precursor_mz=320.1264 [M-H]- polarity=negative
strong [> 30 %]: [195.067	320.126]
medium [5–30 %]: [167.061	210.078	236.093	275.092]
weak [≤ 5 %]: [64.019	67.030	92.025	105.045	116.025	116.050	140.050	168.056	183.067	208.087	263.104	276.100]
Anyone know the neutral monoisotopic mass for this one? 321.1338. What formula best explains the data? C16H15N7O. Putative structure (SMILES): OCCn1cc(Nc2ccc3nnc(-c4ccccc4)n3n2)cn1. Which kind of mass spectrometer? Orbitrap ID-X. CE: stepped or merged NCE 20/45/60.
